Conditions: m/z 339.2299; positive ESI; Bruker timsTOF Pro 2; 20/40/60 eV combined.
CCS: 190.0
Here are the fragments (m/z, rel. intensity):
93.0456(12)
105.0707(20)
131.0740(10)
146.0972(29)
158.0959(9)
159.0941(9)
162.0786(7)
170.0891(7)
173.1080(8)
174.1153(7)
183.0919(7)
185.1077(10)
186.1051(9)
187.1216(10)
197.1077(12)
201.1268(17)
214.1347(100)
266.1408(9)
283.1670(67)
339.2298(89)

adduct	[M+H]+
neutral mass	338.2219
neutral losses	C4H8 (butene) to 283.1670
formula	C19H26N6
rdbe	10
groups	aniline nitrogen, benzene ring, pyrazole
smiles	Cc1ccc(C)c(-n2ncc(NCc3ncnn3C(C)(C)C)c2C)c1
